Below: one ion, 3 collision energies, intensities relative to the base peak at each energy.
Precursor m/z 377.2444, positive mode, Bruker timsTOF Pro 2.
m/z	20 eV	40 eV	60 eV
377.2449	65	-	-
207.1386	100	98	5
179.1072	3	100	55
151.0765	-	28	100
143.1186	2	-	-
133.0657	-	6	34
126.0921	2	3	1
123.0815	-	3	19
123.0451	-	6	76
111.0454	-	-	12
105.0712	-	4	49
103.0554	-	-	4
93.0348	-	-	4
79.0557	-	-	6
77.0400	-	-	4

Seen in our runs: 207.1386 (C13H19O2+) tops the low-energy scan, 151.0765 (C9H11O2+) tops the high-energy scan.
1. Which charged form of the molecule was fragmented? [M+H]+
2. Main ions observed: 207.1386 C13H19O2+, 179.1072 C11H15O2+, 151.0765 C9H11O2+, 133.0657 C9H9O+, 123.0815 C8H11O+, 105.0712 C8H9+
3. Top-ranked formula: C21H32N2O4
4. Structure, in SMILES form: CCOc1ccc(C(C)(C)C(=O)NC2CCC(=O)NC2(C)C)cc1OCC
